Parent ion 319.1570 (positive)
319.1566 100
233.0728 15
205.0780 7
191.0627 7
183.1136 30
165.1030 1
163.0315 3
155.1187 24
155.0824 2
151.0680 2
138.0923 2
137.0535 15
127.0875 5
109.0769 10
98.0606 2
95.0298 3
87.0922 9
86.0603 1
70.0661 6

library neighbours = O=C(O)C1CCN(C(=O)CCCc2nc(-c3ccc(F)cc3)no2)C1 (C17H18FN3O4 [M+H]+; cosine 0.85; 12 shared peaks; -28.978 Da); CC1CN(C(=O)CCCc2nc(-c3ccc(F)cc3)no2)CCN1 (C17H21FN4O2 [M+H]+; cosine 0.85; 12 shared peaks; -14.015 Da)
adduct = [M+H]+
neutral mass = 318.1492
formula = C16H19FN4O2
rdbe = 9
smiles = NC1CCN(C(=O)CCCc2nc(-c3ccc(F)cc3)no2)C1
instrument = Bruker timsTOF Pro 2
collision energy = 20/40/60 eV combined
ccs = 176.1
